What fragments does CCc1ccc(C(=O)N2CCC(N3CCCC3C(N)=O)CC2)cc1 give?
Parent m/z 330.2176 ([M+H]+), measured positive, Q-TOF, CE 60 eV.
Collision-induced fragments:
133.066   100
105.071   69
79.055   40
103.055   29
77.039   25
110.097   14
70.066   4
Collision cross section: 188.5
